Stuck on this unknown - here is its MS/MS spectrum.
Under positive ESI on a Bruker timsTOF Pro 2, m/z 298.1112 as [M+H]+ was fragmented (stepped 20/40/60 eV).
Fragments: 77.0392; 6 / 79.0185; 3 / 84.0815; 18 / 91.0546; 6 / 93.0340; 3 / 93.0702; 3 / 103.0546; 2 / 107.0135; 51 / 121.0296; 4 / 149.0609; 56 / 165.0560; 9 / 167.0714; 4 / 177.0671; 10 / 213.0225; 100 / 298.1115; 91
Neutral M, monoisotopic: 297.1035. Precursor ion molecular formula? C14H20NO4S+. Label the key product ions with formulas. 213.0225 C9H9O4S+; 149.0609 C9H9O2+; 107.0135 C6H3O2+; 84.0815 C5H10N+; 77.0392 C6H5+. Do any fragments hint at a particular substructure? 84.0815 = tetrahydropyridinium (piperidine type); 77.0392 = phenyl. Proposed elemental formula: C14H19NO4S. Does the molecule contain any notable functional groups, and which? sulfonamide, benzene ring, piperidine. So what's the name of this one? 1-(3,4-dihydro-2H-1,5-benzodioxepine-7-sulfonyl)piperidine. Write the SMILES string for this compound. O=S(=O)(c1ccc2c(c1)OCCCO2)N1CCCCC1.
